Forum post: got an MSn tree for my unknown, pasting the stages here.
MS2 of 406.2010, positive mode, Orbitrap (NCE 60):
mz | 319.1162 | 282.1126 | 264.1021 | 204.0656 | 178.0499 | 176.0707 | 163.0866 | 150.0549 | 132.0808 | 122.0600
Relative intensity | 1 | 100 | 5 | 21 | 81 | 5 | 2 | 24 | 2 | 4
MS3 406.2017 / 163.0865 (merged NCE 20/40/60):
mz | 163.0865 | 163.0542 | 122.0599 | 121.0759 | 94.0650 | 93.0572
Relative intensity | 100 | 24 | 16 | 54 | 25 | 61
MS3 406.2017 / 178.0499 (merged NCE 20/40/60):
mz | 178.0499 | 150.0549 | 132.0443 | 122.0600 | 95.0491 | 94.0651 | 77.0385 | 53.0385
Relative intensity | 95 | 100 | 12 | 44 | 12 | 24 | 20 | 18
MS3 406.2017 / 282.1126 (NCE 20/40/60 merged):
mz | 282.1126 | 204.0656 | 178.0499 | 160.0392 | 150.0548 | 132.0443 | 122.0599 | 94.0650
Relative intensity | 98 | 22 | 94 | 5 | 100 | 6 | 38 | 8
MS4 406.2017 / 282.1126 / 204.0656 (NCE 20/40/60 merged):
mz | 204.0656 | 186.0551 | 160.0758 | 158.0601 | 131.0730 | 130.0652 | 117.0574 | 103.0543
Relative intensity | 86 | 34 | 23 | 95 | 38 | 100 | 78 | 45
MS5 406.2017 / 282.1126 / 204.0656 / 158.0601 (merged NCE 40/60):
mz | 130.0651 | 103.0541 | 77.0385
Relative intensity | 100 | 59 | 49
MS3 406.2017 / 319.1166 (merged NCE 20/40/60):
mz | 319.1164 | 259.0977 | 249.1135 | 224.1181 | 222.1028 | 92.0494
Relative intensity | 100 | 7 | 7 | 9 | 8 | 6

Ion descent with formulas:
C25H28NO4+, minus C16H20O gives C9H8NO3+
C25H28NO4+, minus C8H12O gives C17H16NO3+, minus C6H6 gives C11H10NO3+, minus CH2O2 gives C10H8NO+
1. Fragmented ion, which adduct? [M+H]+
2. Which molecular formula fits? C25H27NO4
3. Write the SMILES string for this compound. CCCCOC(=O)C1=C(C)NC2=C(C(=O)CC(c3ccccc3)C2)C1c1ccco1
